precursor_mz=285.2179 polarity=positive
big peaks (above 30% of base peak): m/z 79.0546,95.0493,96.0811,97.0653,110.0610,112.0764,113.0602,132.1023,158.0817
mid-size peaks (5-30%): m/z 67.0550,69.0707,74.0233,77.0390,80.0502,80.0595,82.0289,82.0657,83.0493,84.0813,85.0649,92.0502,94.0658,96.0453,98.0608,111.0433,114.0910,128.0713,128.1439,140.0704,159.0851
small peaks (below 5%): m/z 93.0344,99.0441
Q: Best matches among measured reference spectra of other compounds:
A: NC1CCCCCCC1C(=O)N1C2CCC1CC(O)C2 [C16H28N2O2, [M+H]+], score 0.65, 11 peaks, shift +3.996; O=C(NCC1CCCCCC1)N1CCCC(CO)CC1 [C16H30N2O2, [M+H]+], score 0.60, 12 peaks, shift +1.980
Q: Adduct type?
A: [M+H]+
Q: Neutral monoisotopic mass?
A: 284.2100
Q: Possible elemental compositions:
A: C15H28N2O3 (+2.2 ppm), C15H28F4 (-7.4 ppm), C8H25FN8O2 (+7.6 ppm); 4 CHNOPSFCl formulas within 10 ppm
Q: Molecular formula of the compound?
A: C15H28N2O3
Q: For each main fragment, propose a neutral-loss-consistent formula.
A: 158.0817 C7H12NO3+, 132.1023 C6H14NO2+, 97.0653 C6H9O+
Q: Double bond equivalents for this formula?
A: 3
Q: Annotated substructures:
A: alcohol; urea; pyrrolidine
Q: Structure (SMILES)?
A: CC(C)CC1(CNC(=O)N2CC(CO)C(CO)C2)CC1
Q: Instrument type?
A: Bruker timsTOF Pro 2
Q: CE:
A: 40 eV
Q: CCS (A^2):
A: 170.3
